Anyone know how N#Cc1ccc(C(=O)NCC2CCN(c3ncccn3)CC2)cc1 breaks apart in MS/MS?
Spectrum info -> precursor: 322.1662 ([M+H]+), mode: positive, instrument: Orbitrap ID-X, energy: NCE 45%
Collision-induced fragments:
Peak|M/Z|RelativeIntensity
1|69.070|2
2|81.070|5
3|96.055|6
4|108.055|52
5|122.071|14
6|130.029|100
7|134.071|3
8|148.087|4
9|164.118|3
10|174.102|7
11|176.118|66
12|322.166|13
